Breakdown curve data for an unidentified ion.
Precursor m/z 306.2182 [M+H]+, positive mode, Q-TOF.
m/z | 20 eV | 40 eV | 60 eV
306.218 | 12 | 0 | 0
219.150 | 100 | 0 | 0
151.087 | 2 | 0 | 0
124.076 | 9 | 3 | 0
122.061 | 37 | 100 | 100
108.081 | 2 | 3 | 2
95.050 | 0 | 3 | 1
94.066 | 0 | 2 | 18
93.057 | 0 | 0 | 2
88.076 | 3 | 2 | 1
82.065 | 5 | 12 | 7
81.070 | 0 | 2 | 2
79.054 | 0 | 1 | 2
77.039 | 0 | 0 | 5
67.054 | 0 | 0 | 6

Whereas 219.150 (C13H19N2O+) is the most intense fragment under gentle conditions, 122.061 (C7H8NO+) prevails under harsh ones.
1. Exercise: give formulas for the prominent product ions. 219.150 C13H19N2O+, 122.061 C7H8NO+, 94.066 C6H8N+, 82.065 C5H8N+
2. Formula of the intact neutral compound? C17H27N3O2
3. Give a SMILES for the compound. Cc1ccc(C(=O)N2CCC(C)(N3CCOCC3)CC2)n1C
